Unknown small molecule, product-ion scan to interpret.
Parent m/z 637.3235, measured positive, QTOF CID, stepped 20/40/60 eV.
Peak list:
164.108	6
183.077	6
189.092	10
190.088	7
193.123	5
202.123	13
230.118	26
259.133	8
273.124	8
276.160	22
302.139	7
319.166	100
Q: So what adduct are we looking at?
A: [2M+H]+
Q: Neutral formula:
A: C17H22N2O4
Q: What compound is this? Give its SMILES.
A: CCCOc1ccc(C2NC(=O)NC(C)=C2C(=O)OCC)cc1
